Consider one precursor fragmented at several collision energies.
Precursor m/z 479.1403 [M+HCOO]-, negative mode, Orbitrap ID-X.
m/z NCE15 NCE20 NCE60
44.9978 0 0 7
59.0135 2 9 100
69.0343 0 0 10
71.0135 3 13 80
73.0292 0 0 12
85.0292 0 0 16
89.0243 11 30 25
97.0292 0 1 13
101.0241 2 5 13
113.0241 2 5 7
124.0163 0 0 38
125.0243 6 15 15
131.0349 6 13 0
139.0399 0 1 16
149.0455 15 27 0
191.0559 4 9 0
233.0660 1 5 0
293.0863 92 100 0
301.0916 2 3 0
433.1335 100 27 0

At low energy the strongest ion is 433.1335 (C18H25O12-), but at high energy 59.0135 (C2H3O2-) outgrows it.
fragments	433.1335 C18H25O12-; 293.0863 C11H17O9-; 149.0455 C5H9O5-; 139.0399 C7H7O3-; 131.0349 C5H7O4-; 125.0243 C6H5O3-; 124.0163 C6H4O3-; 101.0241 C4H5O3-
formula	C18H26O12
class	Organooxygen compounds / Carbohydrates and carbohydrate conjugates
smiles	COc1cc(OC2OC(COC3OCC(O)C(O)C3O)C(O)C(O)C2O)ccc1O
name	2-(4-Hydroxy-3-methoxyphenoxy)-6-[(3,4,5-trihydroxyoxan-2-yl)oxymethyl]oxane-3,4,5-triol
main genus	Atractylodes
